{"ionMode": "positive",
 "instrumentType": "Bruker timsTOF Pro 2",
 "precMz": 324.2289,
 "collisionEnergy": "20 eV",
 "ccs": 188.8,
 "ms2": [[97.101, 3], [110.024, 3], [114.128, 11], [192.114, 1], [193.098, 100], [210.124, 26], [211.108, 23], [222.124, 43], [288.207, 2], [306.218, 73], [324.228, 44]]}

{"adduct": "[M+H]+", "candidate_formulas": "C17H29N3O3 (+2.3 ppm), C15H31F2N3S (+2.9 ppm), C11H30N7O2P (+5.5 ppm), C10H26FN9O2 (+7.0 ppm), C17H32ClF2N (+7.7 ppm); 15 CHNOPSFCl formulas within 10 ppm", "formula": "C17H29N3O3", "fragments": "306.218 C17H28N3O2+; 222.124 C11H16N3O2+; 193.098 C10H13N2O2+", "neutral_losses": "H2O (water) to 306.218", "smiles": "CCC(CC)C(O)CNC(=O)c1c(C)nc(C(C)(C)C)[nH]c1=O"}
